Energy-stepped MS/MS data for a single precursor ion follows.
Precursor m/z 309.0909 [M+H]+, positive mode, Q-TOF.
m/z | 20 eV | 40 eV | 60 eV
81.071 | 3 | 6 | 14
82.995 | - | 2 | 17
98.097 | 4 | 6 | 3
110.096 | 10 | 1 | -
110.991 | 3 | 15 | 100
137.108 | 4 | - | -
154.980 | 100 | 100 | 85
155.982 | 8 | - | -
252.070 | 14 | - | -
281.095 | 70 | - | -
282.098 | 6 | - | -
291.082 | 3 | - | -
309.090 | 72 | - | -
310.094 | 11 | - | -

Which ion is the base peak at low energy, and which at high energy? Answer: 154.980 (C6H3O3S+) and 110.991 (C5H3OS+), respectively.
Product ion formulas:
281.095 C13H17N2O3S+; 252.070 C12H14NO3S+; 154.980 C6H3O3S+; 110.991 C5H3OS+; 82.995 C4H3S+; 81.071 C6H9+
Which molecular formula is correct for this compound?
C14H16N2O4S
Structural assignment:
O=C1CN(C(=O)c2ccc(C(=O)O)s2)C2CCCCC2N1
